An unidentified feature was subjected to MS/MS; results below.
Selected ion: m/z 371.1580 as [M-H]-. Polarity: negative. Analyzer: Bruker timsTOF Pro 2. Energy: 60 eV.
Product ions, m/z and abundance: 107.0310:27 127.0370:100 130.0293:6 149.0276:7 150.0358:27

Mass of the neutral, [M-H]- basis: 371.1580 + 1.0073 = 372.1653 Da
Of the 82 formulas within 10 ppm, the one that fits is C21H22F2N2O2 (+0.9 ppm, RDBE 11).
Given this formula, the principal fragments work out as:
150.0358 C8H5FNO-, loss of C13H16FNO
130.0293 C8H4NO-, loss of C13H17F2NO
127.0370 C7H5F2-, loss of C14H16N2O2
Portions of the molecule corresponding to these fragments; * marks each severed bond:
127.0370 *Cc1cccc(F)c1F
The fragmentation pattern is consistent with O=C(Cc1cccc(F)c1F)NC1CCN(C(=O)CCc2ccccc2)C1, formula C21H22F2N2O2.
